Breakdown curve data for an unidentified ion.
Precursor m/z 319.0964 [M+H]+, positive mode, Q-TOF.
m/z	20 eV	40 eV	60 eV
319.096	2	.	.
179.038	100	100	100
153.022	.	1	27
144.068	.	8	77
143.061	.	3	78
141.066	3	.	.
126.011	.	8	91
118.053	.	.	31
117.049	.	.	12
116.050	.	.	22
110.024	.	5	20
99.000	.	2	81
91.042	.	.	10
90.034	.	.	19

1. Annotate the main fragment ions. 179.038 C9H8ClN2+, 153.022 C7H6ClN2+, 144.068 C9H8N2+, 143.061 C9H7N2+, 118.053 C7H6N2+, 110.024 C5H4NO2+
2. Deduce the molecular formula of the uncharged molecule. C15H15ClN4O2
3. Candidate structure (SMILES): Cc1nc(C(=O)N(C)C(C)c2nc3cc(Cl)ccc3[nH]2)co1
